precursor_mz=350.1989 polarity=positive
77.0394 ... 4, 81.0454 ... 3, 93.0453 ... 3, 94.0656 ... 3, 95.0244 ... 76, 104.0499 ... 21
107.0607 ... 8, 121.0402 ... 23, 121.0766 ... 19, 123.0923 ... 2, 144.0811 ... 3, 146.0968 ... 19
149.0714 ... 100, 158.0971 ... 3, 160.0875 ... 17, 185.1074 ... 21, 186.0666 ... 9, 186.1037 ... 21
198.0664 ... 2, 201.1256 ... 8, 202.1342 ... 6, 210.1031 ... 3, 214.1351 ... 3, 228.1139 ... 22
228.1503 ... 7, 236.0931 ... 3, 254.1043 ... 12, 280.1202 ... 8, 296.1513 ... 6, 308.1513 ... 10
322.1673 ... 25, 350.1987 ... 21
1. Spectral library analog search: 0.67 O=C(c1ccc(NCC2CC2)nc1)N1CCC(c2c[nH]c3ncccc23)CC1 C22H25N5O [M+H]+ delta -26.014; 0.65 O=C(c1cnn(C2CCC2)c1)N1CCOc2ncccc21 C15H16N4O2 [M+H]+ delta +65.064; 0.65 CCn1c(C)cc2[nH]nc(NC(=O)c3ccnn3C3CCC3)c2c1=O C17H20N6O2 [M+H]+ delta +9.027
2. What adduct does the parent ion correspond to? [M+H]+
3. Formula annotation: C20H23N5O
4. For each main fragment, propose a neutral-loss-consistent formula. 322.1673 C18H20N5O+, 228.1139 C13H14N3O+, 186.1037 C11H12N3+, 185.1074 C12H13N2+, 149.0714 C8H9N2O+, 121.0402 C6H5N2O+, 104.0499 C7H6N+, 95.0244 C4H3N2O+
5. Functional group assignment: amide, benzene ring, pyrazole
6. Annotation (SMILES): O=C(Nc1cnn(-c2ccccc2)c1C(C)C)c1ccnn1C1CCC1
7. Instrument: Bruker timsTOF Pro 2
8. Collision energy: 40 eV
9. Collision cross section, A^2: 193.6
